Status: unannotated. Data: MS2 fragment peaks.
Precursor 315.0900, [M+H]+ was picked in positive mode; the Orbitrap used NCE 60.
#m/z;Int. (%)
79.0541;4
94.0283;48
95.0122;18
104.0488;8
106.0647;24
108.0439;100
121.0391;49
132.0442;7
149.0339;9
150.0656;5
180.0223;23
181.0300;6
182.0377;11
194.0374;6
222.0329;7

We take [M+H]+, so the intact neutral weighs 315.0900 - 1.0073 = 314.0827 Da.
How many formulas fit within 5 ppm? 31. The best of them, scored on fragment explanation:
C12H12F2N4O4 +0.2 ppm, 98%
C16H15N2O3P +2.2 ppm, 85%
C15H14N4O2S -3.3 ppm, 100%
C15H11FN4O3 +3.8 ppm, 86%
While C15H14N4O2S and C12H12F2N4O4 explain an equal share of the peaks, the assignment goes to C15H14N4O2S (-3.3 ppm, RDBE 11).
Fragment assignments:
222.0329 C9H8N3O2S+, loss of C6H7N
194.0374 C8H8N3OS+, loss of C7H7NO
182.0377 C7H8N3OS+, loss of C8H7NO
180.0223 C7H6N3OS+, loss of C8H9NO
132.0442 C8H6NO+, loss of C7H9N3OS
106.0647 C7H8N+, loss of C8H7N3O2S
104.0488 C7H6N+, loss of C8H9N3O2S
Substructure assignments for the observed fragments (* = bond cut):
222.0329 *C(=O)CSc1nnc(-c2ccco2)n1C
194.0374 *CSc1nnc(-c2ccco2)n1C
182.0377 *Sc1nnc(-c2ccco2)n1C
180.0223 *Sc1nnc(-c2ccco2)n1C
Top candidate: 2-{[5-(furan-2-yl)-4-methyl-4H-1,2,4-triazol-3-yl]sulfanyl}-N-phenylacetamide, C15H14N4O2S, SMILES Cn1c(SCC(=O)Nc2ccccc2)nnc1-c1ccco1
